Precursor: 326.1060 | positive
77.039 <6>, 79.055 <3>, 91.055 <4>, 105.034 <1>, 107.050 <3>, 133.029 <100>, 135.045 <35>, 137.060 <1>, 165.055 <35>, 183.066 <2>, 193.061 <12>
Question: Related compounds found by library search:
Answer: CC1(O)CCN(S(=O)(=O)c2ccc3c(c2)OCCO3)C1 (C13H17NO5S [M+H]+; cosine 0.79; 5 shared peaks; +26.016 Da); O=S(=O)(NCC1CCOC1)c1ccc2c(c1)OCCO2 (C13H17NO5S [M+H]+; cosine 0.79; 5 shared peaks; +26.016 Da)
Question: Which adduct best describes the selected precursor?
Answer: [M+H]+
Question: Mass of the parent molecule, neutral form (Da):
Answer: 325.0984
Question: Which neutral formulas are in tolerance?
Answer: C15H19NO5S (+1.0 ppm), C13H21F2NO2S2 (+1.7 ppm), C16H12FN5O2 (+3.8 ppm), C17H21Cl2NO (-4.0 ppm), C13H16FN5O2S (-6.6 ppm); 58 CHNOPSFCl formulas within 10 ppm
Question: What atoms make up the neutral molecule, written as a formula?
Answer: C15H19NO5S
Question: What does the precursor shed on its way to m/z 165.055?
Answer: C6H11NO2S
Question: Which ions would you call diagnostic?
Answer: 91.055 = benzyl/tropylium; 77.039 = phenyl
Question: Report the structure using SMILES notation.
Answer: O(C)Cc1cc(C(=O)O)cc(S(=O)(=O)N2CC=C(C)CC2)c1
Question: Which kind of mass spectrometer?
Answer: Bruker timsTOF Pro 2
Question: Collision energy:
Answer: 40 eV
Question: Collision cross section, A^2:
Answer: 246.4
